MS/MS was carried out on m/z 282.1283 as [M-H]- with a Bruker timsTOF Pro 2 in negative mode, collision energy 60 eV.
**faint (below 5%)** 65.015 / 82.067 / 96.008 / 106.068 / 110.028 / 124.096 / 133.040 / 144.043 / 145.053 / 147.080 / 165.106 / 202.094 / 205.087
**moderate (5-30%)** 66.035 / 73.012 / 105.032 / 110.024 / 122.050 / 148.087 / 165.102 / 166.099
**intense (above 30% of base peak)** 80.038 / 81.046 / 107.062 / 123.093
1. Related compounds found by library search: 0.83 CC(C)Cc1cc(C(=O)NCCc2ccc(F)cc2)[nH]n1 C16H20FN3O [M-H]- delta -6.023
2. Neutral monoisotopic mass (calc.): 283.1354
3. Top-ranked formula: C13H21N3O2S
4. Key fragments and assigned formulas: 123.093 C7H11N2-, 81.046 C4H5N2-, 80.038 C4H4N2-
5. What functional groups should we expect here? amide; alcohol; thioether; pyrazole
6. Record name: N-[(3-hydroxythiolan-3-yl)methyl]-3-(2-methylpropyl)-1H-pyrazole-5-carboxamide
7. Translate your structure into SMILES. CC(C)Cc1cc(C(=O)NCC2(O)CCSC2)[nH]n1
